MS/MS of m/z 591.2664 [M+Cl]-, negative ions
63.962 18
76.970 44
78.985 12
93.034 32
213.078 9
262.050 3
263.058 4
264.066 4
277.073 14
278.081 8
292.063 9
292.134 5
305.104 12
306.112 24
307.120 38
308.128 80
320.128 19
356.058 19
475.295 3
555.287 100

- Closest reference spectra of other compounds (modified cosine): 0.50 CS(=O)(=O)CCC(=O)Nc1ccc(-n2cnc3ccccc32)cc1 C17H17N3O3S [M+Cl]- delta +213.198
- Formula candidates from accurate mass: C31H44N2O5S (-0.2 ppm), C29H46F2N2O2S2 (+0.2 ppm), C25H42F5N4O2P (+0.8 ppm), C20H40F3N10O3P (-0.8 ppm); 136 CHNOPSFCl formulas within 5 ppm
- Formula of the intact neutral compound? C31H44N2O5S
- Key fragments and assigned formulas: 555.287 C31H43N2O5S-; 356.058 C18H14NO5S-; 292.134 C19H18NO2-; 63.962 O2S-
- Can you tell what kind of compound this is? Carbonyl compounds
- Canonical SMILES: CCCCc1oc2ccc(NS(C)(=O)=O)cc2c1C(=O)c1ccc(OCCCN(CCCC)CCCC)cc1
- Common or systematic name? Dronedarone
- Which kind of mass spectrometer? Orbitrap ID-X
- CE: stepped or merged NCE 15/20/60
